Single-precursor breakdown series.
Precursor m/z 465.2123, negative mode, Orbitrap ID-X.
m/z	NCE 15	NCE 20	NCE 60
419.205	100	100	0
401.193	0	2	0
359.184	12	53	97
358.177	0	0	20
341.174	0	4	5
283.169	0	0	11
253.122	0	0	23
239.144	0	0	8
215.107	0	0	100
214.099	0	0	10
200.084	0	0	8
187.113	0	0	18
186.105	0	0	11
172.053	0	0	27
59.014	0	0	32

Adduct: [M+HCOO]-
Formula: C23H32O7
Smiles: COC(=O)C1(C)CCC(O)C2(C)c3cc(O)c(C(C)C)cc3C(O)C(OC(C)=O)C12
